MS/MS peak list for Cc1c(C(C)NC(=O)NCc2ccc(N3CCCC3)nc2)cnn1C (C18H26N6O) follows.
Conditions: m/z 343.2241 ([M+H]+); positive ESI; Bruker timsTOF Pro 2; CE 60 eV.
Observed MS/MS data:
[
162.067 | 1000 [C8H8N3O+]
204.114 | 705 [C11H14N3O+]
202.098 | 603 [C11H12N3O+]
161.108 | 207 [C10H13N2+]
123.093 | 121 [C7H11N2+]
133.040 | 118 [C7H5N2O+]
133.077 | 107 [C8H9N2+]
119.061 | 87 [C7H7N2+]
176.119 | 66 [C10H14N3+]
150.067 | 64 [C7H8N3O+]
178.135 | 60 [C10H16N3+]
120.069 | 56 [C7H8N2+]
]
Ion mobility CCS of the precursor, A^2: 179.2
